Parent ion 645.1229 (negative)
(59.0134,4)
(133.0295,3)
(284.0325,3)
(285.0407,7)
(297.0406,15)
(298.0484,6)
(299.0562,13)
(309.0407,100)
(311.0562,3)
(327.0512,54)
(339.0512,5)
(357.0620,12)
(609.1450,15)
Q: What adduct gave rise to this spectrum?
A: [M+Cl]-
Q: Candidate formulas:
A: C27H30O16 (+0.2 ppm), C21H28F6N4O8S (+0.5 ppm), C19H35ClN4O14S (-3.9 ppm); 505 CHNOPSFCl formulas within 5 ppm
Q: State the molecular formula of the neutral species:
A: C27H30O16
Q: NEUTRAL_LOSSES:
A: ClH (hydrogen chloride) to 609.1450
Q: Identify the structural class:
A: Phenylpropanoids and polyketides / Flavonoids
Q: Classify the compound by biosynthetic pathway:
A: Shikimates and Phenylpropanoids / Flavonoids
Q: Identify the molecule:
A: 2''-O-beta-L-galactopyranosylorientin
Q: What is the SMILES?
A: OC1C(OC2C(c3c(O)cc(O)c4c(=O)cc(-c5ccc(O)c(O)c5)oc34)OC(CO)C(O)C2O)OC(CO)C(O)C1O
Q: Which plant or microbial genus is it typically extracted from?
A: Trollius
Q: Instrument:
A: Orbitrap ID-X
Q: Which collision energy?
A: merged NCE 15/20/60
